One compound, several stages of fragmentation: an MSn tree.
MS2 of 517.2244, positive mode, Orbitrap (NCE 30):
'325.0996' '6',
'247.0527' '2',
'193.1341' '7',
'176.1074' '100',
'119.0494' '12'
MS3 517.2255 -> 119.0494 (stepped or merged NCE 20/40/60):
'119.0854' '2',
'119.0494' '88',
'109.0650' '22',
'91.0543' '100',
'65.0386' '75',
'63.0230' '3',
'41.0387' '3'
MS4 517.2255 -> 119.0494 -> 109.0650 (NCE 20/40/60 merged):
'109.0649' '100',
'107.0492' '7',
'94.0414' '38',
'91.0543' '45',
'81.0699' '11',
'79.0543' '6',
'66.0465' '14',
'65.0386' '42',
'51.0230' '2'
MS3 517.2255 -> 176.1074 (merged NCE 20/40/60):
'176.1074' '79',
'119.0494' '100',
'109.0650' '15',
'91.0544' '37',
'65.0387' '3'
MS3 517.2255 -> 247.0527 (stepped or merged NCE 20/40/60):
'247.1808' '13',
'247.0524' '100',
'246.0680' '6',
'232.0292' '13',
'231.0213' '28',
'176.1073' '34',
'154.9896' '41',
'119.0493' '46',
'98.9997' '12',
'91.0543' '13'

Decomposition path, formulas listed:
C31H34ClN2O3+ -(C23H27ClN2O2)-> C8H7O+
C31H34ClN2O3+ -(C20H20ClNO2)-> C11H14NO+
C31H34ClN2O3+ -(C17H22N2O)-> C14H12ClO2+
What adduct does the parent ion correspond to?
[M+H]+
Suggest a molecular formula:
C31H33ClN2O3
What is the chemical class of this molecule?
Homoisoflavonoids / Homoisoflavones
Structure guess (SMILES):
c1cccc(Cc2c(C(C(C)C)N(CCCN)C(=O)c3ccc(C)cc3)oc3cc(Cl)ccc3c2=O)c1
